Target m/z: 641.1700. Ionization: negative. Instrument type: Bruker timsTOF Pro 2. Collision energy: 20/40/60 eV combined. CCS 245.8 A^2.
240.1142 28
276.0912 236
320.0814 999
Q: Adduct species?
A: [2M-H]-
Q: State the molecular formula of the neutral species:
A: C15H16ClN3O3
Q: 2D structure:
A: c1cc(NC(=O)c2c(C)nn(CC)c2C)cc(C(=O)O)c1Cl
